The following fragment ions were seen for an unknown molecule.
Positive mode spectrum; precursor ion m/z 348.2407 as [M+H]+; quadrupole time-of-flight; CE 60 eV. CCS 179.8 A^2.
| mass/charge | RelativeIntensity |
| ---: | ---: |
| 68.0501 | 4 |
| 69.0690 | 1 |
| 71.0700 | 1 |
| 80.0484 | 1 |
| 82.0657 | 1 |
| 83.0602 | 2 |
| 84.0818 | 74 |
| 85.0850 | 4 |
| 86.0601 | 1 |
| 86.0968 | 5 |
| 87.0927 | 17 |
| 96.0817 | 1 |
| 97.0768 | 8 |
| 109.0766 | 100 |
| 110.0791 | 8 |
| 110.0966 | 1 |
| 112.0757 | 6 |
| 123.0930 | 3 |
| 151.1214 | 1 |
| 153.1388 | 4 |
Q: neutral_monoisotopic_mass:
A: 347.2321
Q: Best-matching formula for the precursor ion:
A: C18H30N5O2+
Q: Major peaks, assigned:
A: 109.0766 C6H9N2+; 87.0927 C4H11N2+; 84.0818 C5H10N+
Q: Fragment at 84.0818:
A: C5H10N+
Q: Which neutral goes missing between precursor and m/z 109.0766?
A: C12H21N3O2
Q: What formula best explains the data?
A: C18H29N5O2
Q: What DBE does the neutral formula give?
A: 7
Q: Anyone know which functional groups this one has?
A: amide; lactam; tertiary amine; piperazine; pyrazole
Q: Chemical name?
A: 3-{4-[3-(3,5-dimethyl-1H-pyrazol-4-yl)propanoyl]piperazin-1-yl}azepan-2-one
Q: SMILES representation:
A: Cc1n[nH]c(C)c1CCC(=O)N1CCN(C2CCCCNC2=O)CC1
